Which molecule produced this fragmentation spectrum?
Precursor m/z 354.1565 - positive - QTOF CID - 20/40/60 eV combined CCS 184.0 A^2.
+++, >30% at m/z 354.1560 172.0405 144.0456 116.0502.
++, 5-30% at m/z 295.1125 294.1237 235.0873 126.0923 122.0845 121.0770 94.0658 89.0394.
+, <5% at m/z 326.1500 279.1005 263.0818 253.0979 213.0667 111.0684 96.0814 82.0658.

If [M+H]+ is correct, the neutral compound is 354.1565 - 1.0073 = 353.1492 Da.
Only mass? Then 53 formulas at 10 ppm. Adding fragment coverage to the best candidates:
C18H19N5O3 +1.2 ppm, 100%
C15H20FN5O4 -2.0 ppm, 96%
C12H20N9O2P +4.2 ppm, 97%
Highest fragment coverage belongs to C18H19N5O3, which deviates by +1.2 ppm and has RDBE 12.
Assigned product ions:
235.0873 C15H11N2O+, loss of C3H9N3O2
213.0667 C12H9N2O2+, loss of C6H11N3O
172.0405 C10H6NO2+, loss of C8H14N4O
144.0456 C9H6NO+, loss of C9H14N4O2
122.0845 C7H10N2+, loss of C11H10N3O3
121.0770 C7H9N2+, loss of C11H11N3O3
116.0502 C8H6N+, loss of C10H14N4O3
Possible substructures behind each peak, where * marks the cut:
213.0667 *CN(C*)C(=O)c1cc(O)nc2ccccc12
172.0405 *C(=O)c1cc(O)nc2ccccc12
144.0456 *c1cc(O)nc2ccccc12
Output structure c1c(O)nc2ccccc2c1C(=O)N1CC(OC)C(c2cn(C)nn2)C1, formula C18H19N5O3.
Any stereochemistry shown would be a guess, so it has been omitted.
